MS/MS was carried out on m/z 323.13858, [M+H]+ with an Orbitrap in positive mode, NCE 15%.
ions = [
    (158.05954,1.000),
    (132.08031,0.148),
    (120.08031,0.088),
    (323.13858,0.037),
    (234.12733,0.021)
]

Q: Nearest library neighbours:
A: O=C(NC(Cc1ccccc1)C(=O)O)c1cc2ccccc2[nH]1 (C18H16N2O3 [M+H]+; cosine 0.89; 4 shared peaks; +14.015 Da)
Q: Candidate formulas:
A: C11H22N4O5S (+0.7 ppm), C19H18N2O3 (-1.4 ppm), C19H21ClF2 (+4.1 ppm); 25 CHNOPSFCl formulas within 5 ppm
Q: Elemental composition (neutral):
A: C19H18N2O3
Q: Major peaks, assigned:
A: 158.05954 C10H8NO+, 132.08031 C9H10N+, 120.08031 C8H10N+
Q: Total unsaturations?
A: 12
Q: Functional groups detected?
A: carboxylic acid; amide; benzene ring; indole
Q: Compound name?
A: EiM08-36801
Q: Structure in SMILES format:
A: Cn1c(C(=O)NC(Cc2ccccc2)C(=O)O)cc2ccccc21
